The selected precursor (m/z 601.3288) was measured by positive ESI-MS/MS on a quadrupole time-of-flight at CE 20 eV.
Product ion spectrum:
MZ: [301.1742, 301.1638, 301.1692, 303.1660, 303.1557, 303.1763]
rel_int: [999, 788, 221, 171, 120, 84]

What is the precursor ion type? [2M+H]+. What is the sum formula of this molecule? C13H24N4O2S. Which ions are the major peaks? 301.1692 C13H25N4O2S+.
